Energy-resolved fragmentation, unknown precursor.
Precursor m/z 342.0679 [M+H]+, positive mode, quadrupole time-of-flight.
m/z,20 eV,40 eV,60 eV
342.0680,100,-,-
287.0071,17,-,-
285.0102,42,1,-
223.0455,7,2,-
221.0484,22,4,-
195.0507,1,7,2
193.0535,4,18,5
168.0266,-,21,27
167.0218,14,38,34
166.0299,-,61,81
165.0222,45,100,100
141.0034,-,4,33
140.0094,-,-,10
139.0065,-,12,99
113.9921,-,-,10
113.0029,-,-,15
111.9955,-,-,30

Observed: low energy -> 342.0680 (C14H17ClN3O3S+) base peak; high energy -> 165.0222 (C8H6ClN2+) base peak.
Question: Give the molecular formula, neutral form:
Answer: C14H16ClN3O3S
Question: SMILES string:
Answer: CC(C(=O)NC1CC1)S(=O)(=O)Cc1cn2cc(Cl)ccc2n1
